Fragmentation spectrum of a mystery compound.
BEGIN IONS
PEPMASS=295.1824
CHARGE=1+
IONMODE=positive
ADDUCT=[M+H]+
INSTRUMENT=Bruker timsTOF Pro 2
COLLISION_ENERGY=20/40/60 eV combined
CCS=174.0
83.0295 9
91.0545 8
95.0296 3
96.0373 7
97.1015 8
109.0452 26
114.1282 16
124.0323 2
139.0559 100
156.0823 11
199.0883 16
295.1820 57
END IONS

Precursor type [M+H]+; M(neutral) = 295.1824 - 1.0073 = 294.1751 Da.
Against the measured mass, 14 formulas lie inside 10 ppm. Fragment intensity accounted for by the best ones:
C16H23FN2O2 +2.6 ppm, 100%
C16H26N2OS -5.0 ppm, 37%
C19H22N2O +6.5 ppm, 78%
C9H20F2N8O +7.9 ppm, 34%
C11H26N4O3S +8.7 ppm, 41%
m/z 109.0452 fits C7H6F+ from C16H23FN2O2 but has no sub-formula in C19H22N2O.
Final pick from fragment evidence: C16H23FN2O2, at +2.6 ppm, RDBE 6.
How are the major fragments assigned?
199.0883 C9H12FN2O2+, loss of C7H12
156.0823 C8H11FNO+, loss of C8H13NO
139.0559 C8H8FO+, loss of C8H16N2O
114.1282 C7H16N+, loss of C9H8FNO2
109.0452 C7H6F+, loss of C9H18N2O2; fluorobenzyl
The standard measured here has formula C16H23FN2O2 and structure COc1cc(F)cc(CNC(=O)NC2CCCC(C)C2)c1.
